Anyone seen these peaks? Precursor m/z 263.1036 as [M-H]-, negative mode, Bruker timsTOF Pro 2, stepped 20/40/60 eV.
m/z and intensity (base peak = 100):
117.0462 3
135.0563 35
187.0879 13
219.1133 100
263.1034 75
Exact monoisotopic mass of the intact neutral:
264.1110
Formula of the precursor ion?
C13H15N2O4-
What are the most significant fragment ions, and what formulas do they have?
219.1133 C12H15N2O2-; 187.0879 C11H11N2O-; 135.0563 C7H7N2O-
Formula:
C13H16N2O4
What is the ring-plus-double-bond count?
7
What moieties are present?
carboxylic acid, amide, methoxy, pyridine, pyrrolidine
Assigned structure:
COC1(C(=O)O)CCN(C(=O)c2cccc(C)n2)C1
